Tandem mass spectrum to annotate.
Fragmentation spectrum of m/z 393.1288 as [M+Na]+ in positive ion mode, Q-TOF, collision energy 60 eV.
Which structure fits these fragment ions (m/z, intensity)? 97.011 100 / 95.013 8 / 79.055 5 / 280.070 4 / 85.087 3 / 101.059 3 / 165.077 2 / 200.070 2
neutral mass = 370.1385
precursor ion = C17H26N2NaO3S2+
fragments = 280.070 C13H16N2OS2+; 97.011 C5H5S+; 85.087 C5H11N+; 79.055 C6H7+
formula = C17H26N2O3S2
rdbe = 6
groups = amide; sulfonamide; piperidine; thiophene
smiles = CS(=O)(=O)N1CCCC(C(=O)NC(c2cccs2)C2CCCC2)C1
name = N-[cyclopentyl(thiophen-2-yl)methyl]-1-methanesulfonylpiperidine-3-carboxamide
